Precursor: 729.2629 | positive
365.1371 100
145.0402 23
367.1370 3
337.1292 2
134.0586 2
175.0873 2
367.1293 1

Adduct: [2M+H]+
Formula: C18H16N6O3
Fragments: 145.0402 C8H5N2O+
Smiles: CNC(=O)C1CN(C(=O)c2cccc(-n3cnnn3)c2)c2ccccc2O1
Instrument: Bruker timsTOF Pro 2
Collision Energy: 20 eV
Ccs: 249.2
